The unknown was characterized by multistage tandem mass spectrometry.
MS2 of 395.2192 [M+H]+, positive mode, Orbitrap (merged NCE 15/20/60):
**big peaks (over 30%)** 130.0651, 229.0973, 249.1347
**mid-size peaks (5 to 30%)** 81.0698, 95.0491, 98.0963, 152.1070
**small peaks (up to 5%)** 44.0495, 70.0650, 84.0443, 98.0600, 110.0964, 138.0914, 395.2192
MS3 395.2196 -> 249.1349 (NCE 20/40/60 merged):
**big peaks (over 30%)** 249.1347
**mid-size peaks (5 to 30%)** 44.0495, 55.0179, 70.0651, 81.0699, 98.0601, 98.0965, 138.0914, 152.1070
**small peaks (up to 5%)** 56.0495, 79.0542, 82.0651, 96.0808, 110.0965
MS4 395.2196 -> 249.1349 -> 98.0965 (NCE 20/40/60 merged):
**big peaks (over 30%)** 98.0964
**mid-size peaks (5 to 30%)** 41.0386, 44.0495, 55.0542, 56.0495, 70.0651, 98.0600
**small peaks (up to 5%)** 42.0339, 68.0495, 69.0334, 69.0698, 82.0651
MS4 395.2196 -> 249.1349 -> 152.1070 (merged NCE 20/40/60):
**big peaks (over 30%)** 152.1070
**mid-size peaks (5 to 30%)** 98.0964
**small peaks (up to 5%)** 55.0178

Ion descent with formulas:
C21H27N6O2+ -(C9H10N2)-> C12H17N4O2+ -(C6H5N3O2)-> C6H12N+
C21H27N6O2+ -(C9H10N2)-> C12H17N4O2+ -(C3H3N3O)-> C9H14NO+
- Give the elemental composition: C21H26N6O2
- SMILES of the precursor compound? O=C(CCC(=O)N1CCC(c2ccccc2)=N1)N1CCCC(Cn2ccnn2)C1
